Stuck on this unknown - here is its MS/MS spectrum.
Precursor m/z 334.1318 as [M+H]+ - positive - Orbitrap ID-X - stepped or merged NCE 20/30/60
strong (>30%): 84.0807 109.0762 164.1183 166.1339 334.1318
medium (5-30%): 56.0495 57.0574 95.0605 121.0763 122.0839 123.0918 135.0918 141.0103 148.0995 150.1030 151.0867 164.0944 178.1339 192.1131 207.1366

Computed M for [M+H]+: 334.1318 - 1.0073 = 333.1245
formula_candidates=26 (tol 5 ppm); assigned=C17H20ClN3O2; error=+0.4 ppm; rdbe=9
Fragment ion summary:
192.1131 C10H14N3O+, loss of C7H7ClO
166.1339 C9H16N3+, loss of C8H5ClO2
164.1183 C9H14N3+, loss of C8H7ClO2
150.1030 C8H12N3+, loss of C9H9ClO2
121.0763 C7H9N2+, loss of C10H12ClNO2
109.0762 C6H9N2+, loss of C11H12ClNO2
84.0807 C5H10N+, loss of C12H11ClN2O2; tetrahydropyridinium (piperidine type)
Proposed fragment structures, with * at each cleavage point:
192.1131 *C(=O)N1CCC(c2cnn(C)c2)CC1
166.1339 *N1CCC(c2cnn(C)c2)CC1
164.1183 *N1CCC(c2cnn(C)c2)CC1
150.1030 *N1CCC(c2cnn(*)c2)CC1
Record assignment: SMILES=Cn1cc(C2CCN(C(=O)COc3ccccc3Cl)CC2)cn1; formula=C17H20ClN3O2
